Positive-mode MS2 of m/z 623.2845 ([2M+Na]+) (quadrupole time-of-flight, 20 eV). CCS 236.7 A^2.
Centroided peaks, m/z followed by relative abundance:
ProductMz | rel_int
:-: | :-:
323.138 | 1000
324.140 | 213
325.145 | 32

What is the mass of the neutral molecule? 300.1474. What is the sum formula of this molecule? C17H20N2O3.
